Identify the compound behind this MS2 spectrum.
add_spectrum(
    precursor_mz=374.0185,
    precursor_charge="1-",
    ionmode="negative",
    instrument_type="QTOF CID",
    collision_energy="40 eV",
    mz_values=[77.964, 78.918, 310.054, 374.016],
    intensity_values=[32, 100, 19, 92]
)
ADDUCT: [M-H]-
FORMULA: C13H18BrN3O3S
SMILES: Cc1c(C(=O)N2CCC(CN)C2)cc(Br)cc1S(N)(=O)=O
NAME: 3-[3-(aminomethyl)pyrrolidine-1-carbonyl]-5-bromo-2-methylbenzene-1-sulfonamide
